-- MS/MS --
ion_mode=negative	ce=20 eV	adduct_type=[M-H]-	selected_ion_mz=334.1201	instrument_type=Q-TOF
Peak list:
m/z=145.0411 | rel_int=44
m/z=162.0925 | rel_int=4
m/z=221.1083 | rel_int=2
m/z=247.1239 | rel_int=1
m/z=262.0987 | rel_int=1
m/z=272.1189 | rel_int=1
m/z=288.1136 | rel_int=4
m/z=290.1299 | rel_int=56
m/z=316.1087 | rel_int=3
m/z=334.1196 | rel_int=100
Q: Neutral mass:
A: 335.1270
Q: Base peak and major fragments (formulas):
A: 290.1299 C18H16N3O-; 162.0925 C10H12NO-; 145.0411 C8H5N2O-
Q: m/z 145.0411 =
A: C8H5N2O-
Q: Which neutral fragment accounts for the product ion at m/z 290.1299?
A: CO2
Q: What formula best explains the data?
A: C19H17N3O3
Q: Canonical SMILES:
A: CC1CCN(C(=O)c2n[nH]c(=O)c3ccccc23)c2c(O)cccc21
